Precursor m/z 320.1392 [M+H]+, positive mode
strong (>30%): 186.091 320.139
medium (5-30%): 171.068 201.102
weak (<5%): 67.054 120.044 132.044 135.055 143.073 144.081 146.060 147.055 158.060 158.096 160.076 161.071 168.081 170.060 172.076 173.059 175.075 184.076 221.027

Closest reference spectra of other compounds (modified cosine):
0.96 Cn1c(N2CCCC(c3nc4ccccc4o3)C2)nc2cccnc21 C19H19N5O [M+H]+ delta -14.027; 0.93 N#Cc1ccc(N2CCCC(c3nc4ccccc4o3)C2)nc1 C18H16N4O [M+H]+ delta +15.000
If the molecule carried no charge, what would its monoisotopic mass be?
319.1321
Candidate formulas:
C19H17N3O2 (-0.5 ppm), C9H23F2N5OS2 (+2.2 ppm), C12H17N9S (-2.6 ppm), C13H23Cl2N5 (-3.5 ppm); 22 CHNOPSFCl formulas within 5 ppm
Molecular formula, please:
C19H17N3O2
Propose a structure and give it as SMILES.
c1ccc2oc(C3CCCN(c4nc5ccccc5o4)C3)nc2c1
Instrument:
Orbitrap ID-X
CE:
merged NCE 20/45/60
